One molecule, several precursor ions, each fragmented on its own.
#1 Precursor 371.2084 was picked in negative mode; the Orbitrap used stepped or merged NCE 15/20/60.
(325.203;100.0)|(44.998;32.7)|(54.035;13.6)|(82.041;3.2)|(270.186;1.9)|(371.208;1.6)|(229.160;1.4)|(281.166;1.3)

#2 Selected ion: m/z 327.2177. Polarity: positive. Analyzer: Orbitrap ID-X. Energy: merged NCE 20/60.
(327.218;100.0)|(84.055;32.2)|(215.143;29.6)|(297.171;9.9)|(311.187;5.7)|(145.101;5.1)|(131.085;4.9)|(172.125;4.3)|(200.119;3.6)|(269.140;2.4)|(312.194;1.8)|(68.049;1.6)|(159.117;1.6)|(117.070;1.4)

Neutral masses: 326.2102 from 371.2084 as [M+HCOO]-, 326.2104 from 327.2177 as [M+H]+.
FORMULA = C19H26N4O
FRAGMENTS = from the [M+H]+ precursor, 311.187 C18H23N4O+; 297.171 C17H21N4O+; 215.143 C15H19O+; 145.101 C11H13+; 84.055 C3H6N3+
SMILES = Cn1nncc1CNC(=O)c1ccc2c(c1)C(C)(C)CCC2(C)C
